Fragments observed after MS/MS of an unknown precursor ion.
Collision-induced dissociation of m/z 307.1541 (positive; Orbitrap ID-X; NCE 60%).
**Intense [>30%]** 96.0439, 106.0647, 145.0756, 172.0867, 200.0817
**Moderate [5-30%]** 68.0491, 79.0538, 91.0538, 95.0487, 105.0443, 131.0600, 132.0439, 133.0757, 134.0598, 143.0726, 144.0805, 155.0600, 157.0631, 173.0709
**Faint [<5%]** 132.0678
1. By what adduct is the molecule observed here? [M+H]+
2. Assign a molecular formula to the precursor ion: C18H19N4O+
3. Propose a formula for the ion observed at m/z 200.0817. C11H10N3O+
4. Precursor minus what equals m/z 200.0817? C7H9N
5. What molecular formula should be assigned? C18H18N4O
6. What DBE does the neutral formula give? 12
7. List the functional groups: amide, benzene ring, pyridine, pyrazole
8. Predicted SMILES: CCc1c(C(=O)N(C)c2ccccc2)cnn1-c1ccccn1
